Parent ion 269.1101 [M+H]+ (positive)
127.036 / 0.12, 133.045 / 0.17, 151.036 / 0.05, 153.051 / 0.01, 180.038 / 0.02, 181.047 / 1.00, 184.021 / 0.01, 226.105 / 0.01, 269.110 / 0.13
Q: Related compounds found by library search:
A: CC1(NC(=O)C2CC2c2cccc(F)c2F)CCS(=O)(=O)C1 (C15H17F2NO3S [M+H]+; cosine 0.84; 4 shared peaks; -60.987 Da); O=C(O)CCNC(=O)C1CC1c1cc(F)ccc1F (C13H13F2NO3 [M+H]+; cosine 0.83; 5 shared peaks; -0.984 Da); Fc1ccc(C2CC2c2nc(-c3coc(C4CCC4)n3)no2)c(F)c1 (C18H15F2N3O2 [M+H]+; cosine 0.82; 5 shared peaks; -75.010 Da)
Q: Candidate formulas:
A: C8H12N8O3 (-1.5 ppm), C13H14F2N2O2 (+1.8 ppm), C8H15ClF2N6 (+5.0 ppm); 20 CHNOPSFCl formulas within 10 ppm
Q: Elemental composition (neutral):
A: C13H14F2N2O2
Q: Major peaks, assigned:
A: 181.047 C10H7F2O+; 151.036 C9H5F2+; 127.036 C7H5F2+
Q: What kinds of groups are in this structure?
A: urea, benzene ring, aryl fluoride
Q: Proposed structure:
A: CCN1C(=O)NC2CC1(C)Oc1c(F)cc(F)cc12
Q: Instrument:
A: Bruker timsTOF Pro 2
Q: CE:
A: 20/40/60 eV combined
Q: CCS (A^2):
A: 154.7
